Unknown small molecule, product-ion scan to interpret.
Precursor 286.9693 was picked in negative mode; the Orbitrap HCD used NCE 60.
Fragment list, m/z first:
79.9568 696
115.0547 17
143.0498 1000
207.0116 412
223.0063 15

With [M-H]- as the ion type, we get M = 286.9693 + 1.0073 = 287.9766.
Candidates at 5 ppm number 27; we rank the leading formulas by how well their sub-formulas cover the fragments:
C10H8O6S2 +1.2 ppm, 100%
C11H10ClO3PS -3.8 ppm, 99%
C7H6F2O8S +5.0 ppm, 52%
The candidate C10H8O6S2 wins on explained fragment intensity; error +1.2 ppm, RDBE 7.
So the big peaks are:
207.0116 C10H7O3S-, loss of sulfur trioxide (O3S)
79.9568 O3S-, loss of C10H7O3S; SO3 radical anion
Chemical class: Benzenoids > Naphthalenes > Naphthalene sulfonic acids and derivatives
Thus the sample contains 1,5-NAPHTHALENEDISULFONIC ACID (C10H8O6S2), drawn as O=S(=O)(O)c1cccc2c(S(=O)(=O)O)cccc12.
